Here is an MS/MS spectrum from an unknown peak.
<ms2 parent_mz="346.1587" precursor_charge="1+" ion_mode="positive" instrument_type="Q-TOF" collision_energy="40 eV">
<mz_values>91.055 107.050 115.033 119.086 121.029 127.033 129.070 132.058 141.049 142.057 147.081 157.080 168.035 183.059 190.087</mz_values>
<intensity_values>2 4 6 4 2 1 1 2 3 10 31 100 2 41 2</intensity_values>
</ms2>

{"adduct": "[M+H]+", "formula": "C18H23N3O2S", "smiles": "Cc1sc(NC(=O)N2CCCC2c2ccc(O)cc2)nc1C(C)C", "name": "2-(4-hydroxyphenyl)-N-[5-methyl-4-(propan-2-yl)-1,3-thiazol-2-yl]pyrrolidine-1-carboxamide"}
